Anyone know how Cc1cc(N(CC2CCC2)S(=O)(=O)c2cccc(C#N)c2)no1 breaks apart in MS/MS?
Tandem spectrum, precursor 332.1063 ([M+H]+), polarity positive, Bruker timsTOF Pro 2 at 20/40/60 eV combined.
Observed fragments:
264.0447	100
102.0343	23
169.0401	23
98.0480	9
332.1072	6
156.0562	5
130.0408	5
184.0628	4
97.0400	3
141.0452	2
165.9963	2
